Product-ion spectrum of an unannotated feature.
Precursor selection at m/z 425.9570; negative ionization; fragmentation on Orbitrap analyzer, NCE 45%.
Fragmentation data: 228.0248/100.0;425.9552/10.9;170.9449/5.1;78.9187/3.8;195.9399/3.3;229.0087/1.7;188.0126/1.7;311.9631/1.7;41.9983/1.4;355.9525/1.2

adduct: [M-H]-
neutral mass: 426.9643
precursor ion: C15H7BrF6NO2-
formula: C15H8BrF6NO2
rdbe: 9
smiles: O=C(Nc1cc(C(F)(F)F)ccc1C(F)(F)F)c1cc(Br)ccc1O
